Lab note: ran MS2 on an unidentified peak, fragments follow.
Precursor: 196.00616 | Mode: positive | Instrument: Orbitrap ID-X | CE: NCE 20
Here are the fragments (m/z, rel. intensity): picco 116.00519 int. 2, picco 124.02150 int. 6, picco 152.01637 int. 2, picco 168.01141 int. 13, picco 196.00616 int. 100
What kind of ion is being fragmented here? [M+H]+
Deduce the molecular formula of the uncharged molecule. C8H5NO3S
Predicted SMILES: O=C(O)c1cnc(-c2ccoc2)s1
